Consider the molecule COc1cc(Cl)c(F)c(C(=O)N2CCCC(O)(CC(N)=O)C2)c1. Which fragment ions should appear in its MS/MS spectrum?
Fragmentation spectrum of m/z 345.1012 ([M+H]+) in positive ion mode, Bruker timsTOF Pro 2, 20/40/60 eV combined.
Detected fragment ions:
95.0295 (0.10) <C6H4F+>; 96.0373 (0.06) <C6H5F+>;
131.0066 (0.05) <C6H5ClF+>; 143.9780 (0.07) <C6H2ClFO+>;
159.0014 (0.17) <C7H5ClFO+>; 186.9964 (1.00) <C8H5ClFO2+>;
282.0696 (0.18) <C14H14ClFNO2+>; 310.0640 (0.39) <C15H14ClFNO3+>;
327.0907 (0.31) <C15H17ClFN2O3+>; 345.1006 (0.10) <C15H19ClFN2O4+>
CCS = 175.3
